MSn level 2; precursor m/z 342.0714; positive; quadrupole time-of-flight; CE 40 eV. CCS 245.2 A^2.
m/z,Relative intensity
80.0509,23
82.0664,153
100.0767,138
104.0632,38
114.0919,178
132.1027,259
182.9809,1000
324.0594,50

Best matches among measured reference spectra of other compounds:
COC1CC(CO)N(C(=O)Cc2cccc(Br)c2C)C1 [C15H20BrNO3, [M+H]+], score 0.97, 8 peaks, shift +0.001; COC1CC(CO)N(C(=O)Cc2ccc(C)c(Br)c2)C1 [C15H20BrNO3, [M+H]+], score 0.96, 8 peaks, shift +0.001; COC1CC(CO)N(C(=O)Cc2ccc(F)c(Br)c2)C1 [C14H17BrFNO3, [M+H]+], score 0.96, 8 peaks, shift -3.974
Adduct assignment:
[M+H]+
Exact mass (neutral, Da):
341.0627
Top-ranked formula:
C15H20BrNO3
Precursor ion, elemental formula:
C15H21BrNO3+
Q: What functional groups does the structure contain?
amide; alcohol; methoxy; benzene ring; pyrrolidine; aryl bromide
Please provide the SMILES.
COC1CC(CO)N(C(=O)Cc2ccc(Br)cc2C)C1
